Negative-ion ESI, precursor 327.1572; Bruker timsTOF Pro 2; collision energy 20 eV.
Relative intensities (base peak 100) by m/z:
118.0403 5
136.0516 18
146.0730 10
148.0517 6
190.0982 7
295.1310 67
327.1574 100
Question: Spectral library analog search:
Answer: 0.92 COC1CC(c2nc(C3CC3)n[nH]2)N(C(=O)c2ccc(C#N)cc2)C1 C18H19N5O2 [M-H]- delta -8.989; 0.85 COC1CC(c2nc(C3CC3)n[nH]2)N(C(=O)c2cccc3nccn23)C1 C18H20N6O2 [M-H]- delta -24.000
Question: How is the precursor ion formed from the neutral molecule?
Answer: [M-H]-
Question: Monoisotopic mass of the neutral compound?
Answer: 328.1648
Question: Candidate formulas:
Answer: C16H20N6O2 (-0.9 ppm), C10H25ClN6O4 (+5.8 ppm), C14H19F3N6 (+6.5 ppm), C11H26ClFN6S (+9.9 ppm); 42 CHNOPSFCl formulas within 10 ppm
Question: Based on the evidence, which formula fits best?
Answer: C16H20N6O2
Question: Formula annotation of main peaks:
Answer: 295.1310 C15H15N6O-; 190.0982 C10H12N3O-; 148.0517 C7H6N3O-; 146.0730 C8H8N3-; 136.0516 C6H6N3O-
Question: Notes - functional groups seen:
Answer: amide, methoxy, pyrrolidine
Question: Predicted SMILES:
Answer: COC1CC(c2nc(C3CC3)n[nH]2)N(C(=O)c2cnc(C)cn2)C1
